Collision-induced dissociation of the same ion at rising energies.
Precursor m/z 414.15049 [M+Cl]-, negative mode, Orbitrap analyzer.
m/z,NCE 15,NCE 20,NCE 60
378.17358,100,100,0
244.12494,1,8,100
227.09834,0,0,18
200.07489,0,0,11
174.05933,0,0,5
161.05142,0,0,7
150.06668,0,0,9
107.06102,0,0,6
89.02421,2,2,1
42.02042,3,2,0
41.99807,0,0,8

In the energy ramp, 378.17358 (C21H21FN5O-) starts as the base peak and 244.12494 (C14H15FN3-) ends as it.
Q: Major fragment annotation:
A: 378.17358 C21H21FN5O-, 244.12494 C14H15FN3-, 227.09834 C14H12FN2-, 200.07489 C12H9FN2-
Q: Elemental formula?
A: C21H22FN5O
Q: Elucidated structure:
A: O=C(CCc1cncnc1)N1CCCCC1c1ncc(-c2cccc(F)c2)[nH]1
